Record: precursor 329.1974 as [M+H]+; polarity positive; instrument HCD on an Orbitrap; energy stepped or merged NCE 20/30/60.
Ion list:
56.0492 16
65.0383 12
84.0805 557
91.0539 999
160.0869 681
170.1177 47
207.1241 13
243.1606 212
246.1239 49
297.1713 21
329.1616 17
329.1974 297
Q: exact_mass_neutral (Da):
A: 328.1899
Q: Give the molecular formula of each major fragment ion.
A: 243.1606 C14H19N4+, 170.1177 C9H16NO2+, 160.0869 C9H10N3+, 91.0539 C7H7+, 84.0805 C5H10N+
Q: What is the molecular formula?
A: C18H24N4O2
Q: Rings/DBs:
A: 9
Q: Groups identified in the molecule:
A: amide, methoxy, benzene ring, piperidine
Q: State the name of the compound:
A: 1-[2-(4-BENZYL-4H-1,2,4-TRIAZOL-3-YL)PIPERIDIN-1-YL]-3-METHOXYPROPAN-1-ONE
Q: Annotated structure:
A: COCCC(=O)N1CCCCC1c1nncn1Cc1ccccc1
